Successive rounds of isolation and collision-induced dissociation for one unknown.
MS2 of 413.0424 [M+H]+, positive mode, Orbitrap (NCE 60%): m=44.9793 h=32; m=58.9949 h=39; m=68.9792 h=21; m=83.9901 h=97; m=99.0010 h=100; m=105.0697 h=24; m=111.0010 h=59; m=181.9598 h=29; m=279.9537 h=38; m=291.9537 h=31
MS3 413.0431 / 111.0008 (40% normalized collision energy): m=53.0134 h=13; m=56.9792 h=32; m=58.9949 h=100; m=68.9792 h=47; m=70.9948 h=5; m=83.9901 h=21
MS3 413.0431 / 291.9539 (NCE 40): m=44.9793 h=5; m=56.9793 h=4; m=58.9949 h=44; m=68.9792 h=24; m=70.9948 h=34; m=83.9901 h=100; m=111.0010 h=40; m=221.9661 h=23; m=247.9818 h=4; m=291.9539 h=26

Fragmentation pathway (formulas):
C19H18BrN4S+, minus C8H11N gives C11H7BrN3S+
- What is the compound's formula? C19H17BrN4S
- Structural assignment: Brc1ccc(-c2nnc3sc(CNCCc4ccccc4)cn23)cc1
